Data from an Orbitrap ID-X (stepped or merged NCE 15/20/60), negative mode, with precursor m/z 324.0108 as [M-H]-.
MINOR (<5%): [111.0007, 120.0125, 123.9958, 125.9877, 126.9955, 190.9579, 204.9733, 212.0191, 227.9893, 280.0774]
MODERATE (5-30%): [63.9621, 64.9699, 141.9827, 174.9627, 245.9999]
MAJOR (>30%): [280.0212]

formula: C11H13ClFNO5S
smiles: COc1c(C(=O)O)cc(Cl)cc1S(=O)(=O)NCCCF
